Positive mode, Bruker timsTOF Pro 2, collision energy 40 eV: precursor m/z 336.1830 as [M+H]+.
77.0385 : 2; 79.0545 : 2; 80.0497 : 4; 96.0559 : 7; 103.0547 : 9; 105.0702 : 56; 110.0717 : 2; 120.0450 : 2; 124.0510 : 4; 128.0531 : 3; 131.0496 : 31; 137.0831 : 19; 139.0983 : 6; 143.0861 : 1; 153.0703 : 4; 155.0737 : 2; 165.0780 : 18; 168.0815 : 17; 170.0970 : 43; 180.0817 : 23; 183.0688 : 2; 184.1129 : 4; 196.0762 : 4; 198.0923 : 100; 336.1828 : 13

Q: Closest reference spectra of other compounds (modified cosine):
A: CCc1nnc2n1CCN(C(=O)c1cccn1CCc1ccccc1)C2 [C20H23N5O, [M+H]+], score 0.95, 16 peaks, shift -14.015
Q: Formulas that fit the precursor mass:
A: C16H22FN5O2 (-0.1 ppm), C11H23ClFN9 (+2.5 ppm), C19H21N5O (+3.3 ppm); 25 CHNOPSFCl formulas within 10 ppm
Q: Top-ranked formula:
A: C19H21N5O
Q: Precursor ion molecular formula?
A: C19H22N5O+
Q: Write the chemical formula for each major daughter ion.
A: 198.0923 C13H12NO+; 180.0817 C13H10N+; 170.0970 C12H12N+; 168.0815 C12H10N+; 165.0780 C7H9N4O+; 137.0831 C6H9N4+; 105.0702 C8H9+; 103.0547 C8H7+
Q: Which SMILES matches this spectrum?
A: Cc1nnc2n1CCN(C(=O)c1cccn1CCc1ccccc1)C2
